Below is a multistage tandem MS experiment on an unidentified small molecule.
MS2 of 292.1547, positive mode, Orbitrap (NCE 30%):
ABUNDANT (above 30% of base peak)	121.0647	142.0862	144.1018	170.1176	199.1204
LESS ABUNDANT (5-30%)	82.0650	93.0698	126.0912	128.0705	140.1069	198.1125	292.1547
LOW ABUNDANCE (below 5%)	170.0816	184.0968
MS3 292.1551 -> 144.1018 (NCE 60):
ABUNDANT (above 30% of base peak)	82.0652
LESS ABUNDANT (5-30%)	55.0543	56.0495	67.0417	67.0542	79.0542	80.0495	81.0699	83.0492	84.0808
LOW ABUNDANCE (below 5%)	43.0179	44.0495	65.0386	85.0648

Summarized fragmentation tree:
C16H22NO4+ -(C9H8O2)-> C7H14NO2+
Q: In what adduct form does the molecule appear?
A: [M+H]+
Q: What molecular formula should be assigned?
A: C16H21NO4
Q: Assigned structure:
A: CC(Oc1ccccc1)C(=O)N1CCC(CC(=O)O)CC1
